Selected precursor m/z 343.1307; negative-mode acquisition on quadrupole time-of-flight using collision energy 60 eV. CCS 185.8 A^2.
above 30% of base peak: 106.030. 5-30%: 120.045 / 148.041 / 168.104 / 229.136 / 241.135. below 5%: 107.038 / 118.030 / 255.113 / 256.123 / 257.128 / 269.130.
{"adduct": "[M-H]-", "formula": "C18H20N2O5", "name": "1-(3-oxo-3,4-dihydro-2H-1,4-benzoxazine-7-carbonyl)-octahydro-1H-indole-2-carboxylic acid", "smiles": "C1CCCC2C1CC(C(=O)O)N2C(=O)c1ccc2c(c1)OCC(=O)N2"}
